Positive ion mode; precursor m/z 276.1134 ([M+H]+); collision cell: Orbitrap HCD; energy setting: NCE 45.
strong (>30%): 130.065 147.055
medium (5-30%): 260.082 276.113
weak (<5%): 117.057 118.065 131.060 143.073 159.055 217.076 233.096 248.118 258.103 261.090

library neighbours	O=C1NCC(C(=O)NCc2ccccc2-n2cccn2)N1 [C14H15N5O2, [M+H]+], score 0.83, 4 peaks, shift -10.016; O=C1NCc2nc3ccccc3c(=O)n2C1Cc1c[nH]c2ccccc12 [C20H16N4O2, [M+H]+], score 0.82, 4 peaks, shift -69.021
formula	C17H13N3O
precursor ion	C17H14N3O+
neutral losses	CH3 (a methyl radical) to 261.090
smiles	c1cccc2c1c(C=C1C(=O)Nc3cccnc31)cn2C
